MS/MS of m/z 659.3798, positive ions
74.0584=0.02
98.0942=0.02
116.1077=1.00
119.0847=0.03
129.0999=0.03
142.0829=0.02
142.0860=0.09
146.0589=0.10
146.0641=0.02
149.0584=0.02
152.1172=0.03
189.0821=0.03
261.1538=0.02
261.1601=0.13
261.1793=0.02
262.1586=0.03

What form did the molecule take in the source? [2M+H]+. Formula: C17H23N5O2. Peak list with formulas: 261.1601 C15H21N2O2+, 146.0589 C9H8NO+, 142.0860 C7H12NO2+, 116.1077 C6H14NO+. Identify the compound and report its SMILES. CCC1CN(C(=O)NCc2ccc(Cn3cncn3)cc2)CCO1. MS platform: Bruker timsTOF Pro 2. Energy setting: 60 eV. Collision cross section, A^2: 256.7.
